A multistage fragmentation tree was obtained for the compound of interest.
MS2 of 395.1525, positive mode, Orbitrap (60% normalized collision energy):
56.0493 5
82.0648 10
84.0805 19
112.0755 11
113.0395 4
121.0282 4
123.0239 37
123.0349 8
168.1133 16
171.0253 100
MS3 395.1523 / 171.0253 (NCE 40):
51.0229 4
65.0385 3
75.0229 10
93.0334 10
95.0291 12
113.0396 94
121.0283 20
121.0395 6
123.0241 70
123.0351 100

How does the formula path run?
C18H21F2N4O4+, minus C10H16N4O2 gives C8H5F2O2+
PRECURSOR_TYPE:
[M+H]+
What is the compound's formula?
C18H20F2N4O4
Annotated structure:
Cc1noc(C2CCN(C(=O)CNC(=O)c3ccccc3OC(F)F)CC2)n1
Name:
2-(difluoromethoxy)-N-{2-[4-(3-methyl-1,2,4-oxadiazol-5-yl)piperidin-1-yl]-2-oxoethyl}benzamide
